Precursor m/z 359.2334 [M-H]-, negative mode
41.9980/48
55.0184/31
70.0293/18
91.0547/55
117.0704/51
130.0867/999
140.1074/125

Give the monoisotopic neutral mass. 360.2413. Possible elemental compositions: C11H30F2N8O3 (-0.6 ppm), C19H34F2N2S (-1.1 ppm), C21H32N2O3 (-1.7 ppm), C14H29FN8O2 (+2.6 ppm), C14H32N8OS (-3.6 ppm); 10 CHNOPSFCl formulas within 5 ppm. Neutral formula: C21H32N2O3. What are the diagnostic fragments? 41.9980 = cyanate. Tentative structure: C(C)(CC)C(NC(=O)C(C)N1CCC(Cc2ccccc2)CC1)C(=O)O. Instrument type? Orbitrap ID-X. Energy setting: 60% (normalized).
